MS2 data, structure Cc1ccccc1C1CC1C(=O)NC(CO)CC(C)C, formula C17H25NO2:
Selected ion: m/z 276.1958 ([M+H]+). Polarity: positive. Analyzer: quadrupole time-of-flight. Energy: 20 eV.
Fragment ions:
83.085 (147), 100.112 (170), 118.123 (274), 131.086 (126), 141.070 (81), 144.057 (47), 159.081 (999), 258.186 (23), 259.169 (38), 276.196 (145)
Collision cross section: 172.4
